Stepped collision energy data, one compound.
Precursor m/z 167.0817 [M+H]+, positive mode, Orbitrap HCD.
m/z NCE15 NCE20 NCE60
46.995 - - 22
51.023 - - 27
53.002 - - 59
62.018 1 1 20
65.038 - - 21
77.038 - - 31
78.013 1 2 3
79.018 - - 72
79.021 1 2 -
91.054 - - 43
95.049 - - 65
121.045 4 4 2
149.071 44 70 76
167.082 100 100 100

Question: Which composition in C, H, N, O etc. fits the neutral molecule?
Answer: C8H10N2O2
Question: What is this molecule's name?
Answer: 4,5,6,7-Tetrahydropyrazolo[1,5-a]pyridine-2-carboxylic acid
Question: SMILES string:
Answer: O=C(O)c1cc2n(n1)CCCC2
